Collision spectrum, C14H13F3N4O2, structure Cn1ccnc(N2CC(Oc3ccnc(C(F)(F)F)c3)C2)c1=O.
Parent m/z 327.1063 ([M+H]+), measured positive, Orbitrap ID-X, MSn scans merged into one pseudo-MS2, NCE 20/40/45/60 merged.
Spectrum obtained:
42.0338[6%]|54.0338[9%]|81.0447[3%]|83.0603[9%]|110.0712[3%]|111.0552[29%]|127.0502[3%]|136.0505[3%]|138.0662[83%]|150.0662[5%]|164.0819[15%]|327.1066[100%]
